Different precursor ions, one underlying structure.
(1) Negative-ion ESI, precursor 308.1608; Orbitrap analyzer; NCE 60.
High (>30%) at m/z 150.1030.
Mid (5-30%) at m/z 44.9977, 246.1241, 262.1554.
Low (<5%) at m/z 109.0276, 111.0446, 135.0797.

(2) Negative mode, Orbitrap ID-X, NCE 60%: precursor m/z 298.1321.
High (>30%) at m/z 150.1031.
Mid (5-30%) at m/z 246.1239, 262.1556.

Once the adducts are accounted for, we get 263.1626 from 308.1608 as [M+HCOO]-, 263.1627 from 298.1321 as [M+Cl]-.
FORMULA: C14H21N3O2
FRAGMENTS: from the [M+HCOO]- precursor, 262.1554 C14H20N3O2-, 246.1241 C13H16N3O2-, 150.1030 C8H12N3-, 111.0446 C6H7O2-
SMILES: CC(C)(C)c1ncc(NC(=O)C2CCOCC2)cn1
